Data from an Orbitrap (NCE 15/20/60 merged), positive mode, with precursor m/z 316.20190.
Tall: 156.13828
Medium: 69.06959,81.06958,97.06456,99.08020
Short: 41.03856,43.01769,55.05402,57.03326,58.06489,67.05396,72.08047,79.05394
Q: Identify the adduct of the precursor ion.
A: [M+H]+
Q: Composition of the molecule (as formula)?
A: C18H25N3O2
Q: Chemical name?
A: methyl({1-[5-(3-methylphenyl)-1,3,4-oxadiazol-2-yl]ethyl})[(oxan-4-yl)methyl]amine
Q: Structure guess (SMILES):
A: Cc1cccc(-c2nnc(C(C)N(C)CC3CCOCC3)o2)c1
